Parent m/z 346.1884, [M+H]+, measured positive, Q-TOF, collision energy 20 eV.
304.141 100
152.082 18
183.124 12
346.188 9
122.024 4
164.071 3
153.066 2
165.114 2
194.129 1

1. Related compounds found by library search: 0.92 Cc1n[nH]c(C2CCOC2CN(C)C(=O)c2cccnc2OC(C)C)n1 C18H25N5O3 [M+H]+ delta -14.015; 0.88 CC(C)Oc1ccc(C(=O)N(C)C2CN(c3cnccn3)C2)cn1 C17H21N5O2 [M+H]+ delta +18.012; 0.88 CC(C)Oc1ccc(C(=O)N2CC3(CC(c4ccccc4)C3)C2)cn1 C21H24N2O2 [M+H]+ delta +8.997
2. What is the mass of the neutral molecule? 345.1801
3. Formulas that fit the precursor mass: C17H23N5O3 (+3.0 ppm), C17H31NO2S2 (+4.4 ppm), C11H24N9O2P (+6.0 ppm), C14H29F2NO4S (+7.5 ppm); 36 CHNOPSFCl formulas within 10 ppm
4. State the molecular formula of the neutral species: C17H23N5O3
5. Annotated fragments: 304.141 C14H18N5O3+; 183.124 C8H15N4O+; 152.082 C7H10N3O+; 122.024 C6H4NO2+
6. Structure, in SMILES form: C(C)(C)Oc1ncccc1C(=O)N(C)CC1OCCC1c1ncn[nH]1
